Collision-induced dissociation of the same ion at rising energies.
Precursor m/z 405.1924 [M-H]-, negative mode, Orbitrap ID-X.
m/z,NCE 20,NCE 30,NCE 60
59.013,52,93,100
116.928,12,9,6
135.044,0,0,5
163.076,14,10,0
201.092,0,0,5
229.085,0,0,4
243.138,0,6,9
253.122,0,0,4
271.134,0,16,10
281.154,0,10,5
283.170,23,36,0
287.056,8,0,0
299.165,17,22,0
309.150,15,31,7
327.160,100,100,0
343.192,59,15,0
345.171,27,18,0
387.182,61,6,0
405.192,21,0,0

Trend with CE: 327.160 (C20H23O4-) dominant early, 59.013 (C2H3O2-) dominant late.
Which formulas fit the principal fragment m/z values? 387.182 C22H27O6-; 345.171 C20H25O5-; 343.192 C21H27O4-; 327.160 C20H23O4-; 309.150 C20H21O3-; 299.165 C19H23O3-; 283.170 C19H23O2-; 281.154 C19H21O2-
Which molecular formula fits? C22H30O7
Biosynthetic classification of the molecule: Terpenoids; Diterpenoids; Kaurane and Phyllocladane diterpenoids
What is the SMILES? C1(O)C2C(C)(C)CCC(OC(C)=O)C23COC1(O)C12C(=O)C(=C)C(CCC31)C2O
Name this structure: Lasiokaurin
